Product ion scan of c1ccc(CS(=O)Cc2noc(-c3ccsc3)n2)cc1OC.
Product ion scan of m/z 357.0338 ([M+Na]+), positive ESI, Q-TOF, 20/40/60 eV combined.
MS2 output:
91.049 41
192.023 293
234.957 70
235.969 999 C7H5N2NaO2S2+
236.965 42
237.964 91
357.034 871 C15H14N2NaO3S2+
